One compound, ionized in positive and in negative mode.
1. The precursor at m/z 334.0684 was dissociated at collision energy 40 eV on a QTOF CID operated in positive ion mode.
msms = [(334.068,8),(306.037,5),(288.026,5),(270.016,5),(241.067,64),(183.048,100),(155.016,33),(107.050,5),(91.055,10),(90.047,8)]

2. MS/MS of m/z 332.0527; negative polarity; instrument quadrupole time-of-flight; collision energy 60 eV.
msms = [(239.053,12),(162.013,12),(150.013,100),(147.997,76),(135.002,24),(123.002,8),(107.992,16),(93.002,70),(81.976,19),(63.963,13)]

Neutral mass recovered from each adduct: 333.0611 from 334.0684 as [M+H]+, 333.0600 from 332.0527 as [M-H]-.
FORMULA	C15H15N3O2S2
FRAGMENTS	from the [M-H]- precursor, 150.013 C6H4N3S-, 147.997 C6H2N3S-, 135.002 C6H3N2S-, 93.002 C2H5O2S-, 63.963 O2S-
SMILES	CCS(=O)(=O)c1cccc(CNc2ncnc3ccsc23)c1
NAME	N-{[3-(ethanesulfonyl)phenyl]methyl}thieno[3,2-d]pyrimidin-4-amine
